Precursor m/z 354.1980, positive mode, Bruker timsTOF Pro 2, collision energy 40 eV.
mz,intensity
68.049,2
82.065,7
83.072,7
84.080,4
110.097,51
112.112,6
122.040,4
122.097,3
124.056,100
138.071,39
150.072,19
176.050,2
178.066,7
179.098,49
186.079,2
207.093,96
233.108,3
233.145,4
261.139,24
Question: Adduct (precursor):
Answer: [M+H]+
Question: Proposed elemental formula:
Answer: C21H24FN3O
Question: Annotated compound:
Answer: 1-(2-fluorophenyl)-3-[4-(phenylamino)piperidin-1-yl]pyrrolidin-2-one
Question: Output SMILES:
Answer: O=C1C(N2CCC(Nc3ccccc3)CC2)CCN1c1ccccc1F
